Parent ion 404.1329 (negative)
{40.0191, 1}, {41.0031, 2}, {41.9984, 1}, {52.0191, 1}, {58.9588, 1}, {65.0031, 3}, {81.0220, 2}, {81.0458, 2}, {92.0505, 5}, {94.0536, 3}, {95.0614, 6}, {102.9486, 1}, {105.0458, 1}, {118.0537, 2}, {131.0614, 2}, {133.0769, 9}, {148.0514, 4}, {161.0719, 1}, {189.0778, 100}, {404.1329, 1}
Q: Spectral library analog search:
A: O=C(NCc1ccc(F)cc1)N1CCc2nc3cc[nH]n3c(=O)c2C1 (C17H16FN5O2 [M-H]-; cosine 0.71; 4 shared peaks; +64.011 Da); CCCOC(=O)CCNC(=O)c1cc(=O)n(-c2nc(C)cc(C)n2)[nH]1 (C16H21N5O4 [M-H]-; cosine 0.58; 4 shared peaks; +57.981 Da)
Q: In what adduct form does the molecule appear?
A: [M-H]-
Q: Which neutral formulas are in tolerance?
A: C17H23N7OS2 (-0.9 ppm), C11H26Cl2FN9S (+2.2 ppm), C19H18F3N5O2 (-2.7 ppm); 68 CHNOPSFCl formulas within 5 ppm
Q: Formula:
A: C19H18F3N5O2
Q: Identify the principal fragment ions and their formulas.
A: 189.0778 C9H9N4O-; 148.0514 C7H6N3O-; 95.0614 C5H7N2-; 92.0505 C6H6N-
Q: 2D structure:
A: Cc1cc(C)n(-c2ccc(=O)n(CCNC(=O)c3cccc(C(F)(F)F)c3)n2)n1
Q: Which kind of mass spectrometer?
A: Orbitrap ID-X, MSn scans merged into one pseudo-MS2
Q: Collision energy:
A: stepped or merged NCE 20/30/40/60
